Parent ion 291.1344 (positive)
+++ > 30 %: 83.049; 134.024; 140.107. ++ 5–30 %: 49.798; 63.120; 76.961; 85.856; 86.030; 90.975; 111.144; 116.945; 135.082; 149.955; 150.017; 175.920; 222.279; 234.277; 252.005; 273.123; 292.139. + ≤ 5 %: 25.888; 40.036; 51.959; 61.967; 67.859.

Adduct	[M+H]+
Candidate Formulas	C8H18N8O2S (-0.8 ppm), C15H18N2O4 (+1.6 ppm), C6H17F3N8S (+7.7 ppm), C14H21F2O2P (+8.3 ppm); 27 CHNOPSFCl formulas within 10 ppm
Formula	C15H18N2O4
Groups	amide; nitrile; morpholine; furan
Smiles	Cc1oc(C#N)cc1C(=O)N1CC(C)OC2(CCOC2)C1
Instrument	Bruker timsTOF Pro 2
Collision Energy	20 eV
Ccs	246.2
